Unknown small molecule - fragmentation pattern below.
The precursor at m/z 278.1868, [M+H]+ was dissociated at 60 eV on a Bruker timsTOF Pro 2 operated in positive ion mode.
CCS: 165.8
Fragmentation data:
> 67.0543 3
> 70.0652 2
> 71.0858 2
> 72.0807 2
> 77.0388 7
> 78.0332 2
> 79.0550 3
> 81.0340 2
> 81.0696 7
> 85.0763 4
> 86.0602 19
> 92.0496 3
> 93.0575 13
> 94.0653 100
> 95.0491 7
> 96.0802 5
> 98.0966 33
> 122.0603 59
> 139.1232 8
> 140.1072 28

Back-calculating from [M+H]+, 278.1868 - 1.0073 yields a neutral mass of 277.1795 Da.
Accurate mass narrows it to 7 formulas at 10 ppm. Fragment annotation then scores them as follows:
C8H23N9S -0.7 ppm, 77%
C15H23N3O2 +1.8 ppm, 100%
C10H24ClN7 +4.9 ppm, 56%
C8H20FN9O +7.4 ppm, 77%
Result: C15H23N3O2 explains the most MS/MS signal at +1.8 ppm, RDBE 6.
Fragments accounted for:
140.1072 C8H14NO+, loss of C7H10N2O
139.1232 C8H15N2+, loss of C7H9NO2
122.0603 C7H8NO+, loss of C8H16N2O
98.0966 C6H12N+, loss of C9H12N2O2
94.0653 C6H8N+, loss of C9H16N2O2
93.0575 C6H7N+, loss of C9H17N2O2
86.0602 C4H8NO+, loss of C11H16N2O
Product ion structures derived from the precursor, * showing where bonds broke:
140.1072 *CCN(CC(*)(C)C)C(C)=O
122.0603 *Cc1nc(C)ccc1O
94.0653 *c1ccc(C)nc1*
93.0575 *c1ccc(C)nc1*
Answer: C15H23N3O2, CC(=O)N1CCN(Cc2nc(C)ccc2O)C(C)(C)C1
